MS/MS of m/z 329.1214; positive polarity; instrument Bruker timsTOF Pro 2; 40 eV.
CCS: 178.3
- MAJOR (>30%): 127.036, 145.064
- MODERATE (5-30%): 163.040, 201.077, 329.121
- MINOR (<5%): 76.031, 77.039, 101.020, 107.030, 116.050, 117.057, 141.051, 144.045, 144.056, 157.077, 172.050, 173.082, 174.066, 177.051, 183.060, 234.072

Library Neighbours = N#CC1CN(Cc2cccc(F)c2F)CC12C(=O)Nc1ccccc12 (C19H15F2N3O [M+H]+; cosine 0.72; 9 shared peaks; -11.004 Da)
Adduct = [M+H]+
Candidate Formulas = C12H26ClN2O2PS (0.0 ppm), C17H14F2N4O (+1.7 ppm), C9H18F2N6O3S (+3.7 ppm); 63 CHNOPSFCl formulas within 10 ppm
Formula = C17H14F2N4O
Fragments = 201.077 C10H9N4O+; 174.066 C9H8N3O+; 144.045 C9H6NO+; 127.036 C7H5F2+
Smiles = O=C(c1cccc(-n2ccnn2)c1)N(C)Cc1ccc(F)c(F)c1
Name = N-[(3,4-difluorophenyl)methyl]-N-methyl-3-(1H-1,2,3-triazol-1-yl)benzamide
